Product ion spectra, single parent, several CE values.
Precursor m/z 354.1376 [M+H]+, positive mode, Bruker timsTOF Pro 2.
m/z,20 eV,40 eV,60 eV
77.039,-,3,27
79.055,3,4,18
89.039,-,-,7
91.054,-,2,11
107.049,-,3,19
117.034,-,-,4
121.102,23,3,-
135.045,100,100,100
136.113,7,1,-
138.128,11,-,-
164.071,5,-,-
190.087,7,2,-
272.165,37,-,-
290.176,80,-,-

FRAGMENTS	138.128 C9H16N+; 135.045 C8H7O2+; 121.102 C9H13+; 107.049 C7H7O+; 91.054 C7H7+; 79.055 C6H7+; 77.039 C6H5+
FORMULA	C17H23NO5S
SMILES	O=C(O)c1cccc(CS(=O)(=O)NCC2CCC3(CCCC3)O2)c1
